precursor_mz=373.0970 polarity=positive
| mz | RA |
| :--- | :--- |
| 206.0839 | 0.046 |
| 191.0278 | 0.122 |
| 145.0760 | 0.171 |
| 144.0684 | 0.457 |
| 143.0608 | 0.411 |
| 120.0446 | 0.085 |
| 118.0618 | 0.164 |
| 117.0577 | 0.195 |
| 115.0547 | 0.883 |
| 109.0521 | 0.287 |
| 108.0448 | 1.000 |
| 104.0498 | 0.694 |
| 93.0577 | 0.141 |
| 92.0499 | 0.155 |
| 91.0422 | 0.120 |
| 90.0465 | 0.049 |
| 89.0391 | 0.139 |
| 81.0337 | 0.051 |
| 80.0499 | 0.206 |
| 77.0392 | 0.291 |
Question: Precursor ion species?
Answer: [M+H]+
Question: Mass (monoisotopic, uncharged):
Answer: 372.0892
Question: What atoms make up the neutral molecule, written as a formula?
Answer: C17H16N4O4S
Question: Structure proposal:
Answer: c1(NS(=O)(=O)c2cnn(-c3ccccc3)c2)ccc(OCC(N)=O)cc1
Question: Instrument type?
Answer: Bruker timsTOF Pro 2
Question: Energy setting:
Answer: 60 eV
Question: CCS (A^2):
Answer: 179.8
